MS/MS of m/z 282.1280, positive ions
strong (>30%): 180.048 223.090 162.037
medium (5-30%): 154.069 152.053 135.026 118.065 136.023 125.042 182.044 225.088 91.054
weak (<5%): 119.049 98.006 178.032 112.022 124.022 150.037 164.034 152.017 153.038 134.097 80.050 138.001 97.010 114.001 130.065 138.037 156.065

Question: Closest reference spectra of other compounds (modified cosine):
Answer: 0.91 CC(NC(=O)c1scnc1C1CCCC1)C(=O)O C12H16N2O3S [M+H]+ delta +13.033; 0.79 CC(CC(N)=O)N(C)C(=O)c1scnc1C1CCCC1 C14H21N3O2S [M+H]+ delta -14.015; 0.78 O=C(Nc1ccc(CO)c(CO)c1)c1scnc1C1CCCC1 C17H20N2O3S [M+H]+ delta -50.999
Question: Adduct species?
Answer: [M+H]+
Question: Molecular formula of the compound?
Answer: C13H19N3O2S
Question: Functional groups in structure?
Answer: amide, thiazole
Question: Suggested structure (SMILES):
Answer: CNC(=O)C(C)NC(=O)c1scnc1C1CCCC1
Question: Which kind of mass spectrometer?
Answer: Bruker timsTOF Pro 2
Question: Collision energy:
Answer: 40 eV
Question: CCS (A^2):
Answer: 167.3
